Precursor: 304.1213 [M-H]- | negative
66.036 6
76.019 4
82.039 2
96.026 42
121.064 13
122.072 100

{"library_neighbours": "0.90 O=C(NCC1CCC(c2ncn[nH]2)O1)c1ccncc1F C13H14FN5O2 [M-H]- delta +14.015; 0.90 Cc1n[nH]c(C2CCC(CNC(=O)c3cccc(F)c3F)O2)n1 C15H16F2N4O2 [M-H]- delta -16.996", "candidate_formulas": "C14H16FN5O2 (-0.7 ppm), C13H20FNO6 (+3.6 ppm), C9H19N7O3S (+5.1 ppm), C7H21F2N7S2 (+5.8 ppm), C8H18F3N5O4 (-8.2 ppm); 29 CHNOPSFCl formulas within 10 ppm", "formula": "C14H16FN5O2", "fragments": "122.072 C6H8N3-; 96.026 C5H3FN-; 76.019 C5H2N-", "rdbe": "9", "smiles": "Cc1n[nH]c(C2CCC(CNC(=O)c3ccncc3F)O2)n1", "instrument": "Bruker timsTOF Pro 2", "collision_energy": "60 eV", "ccs": "177.6"}
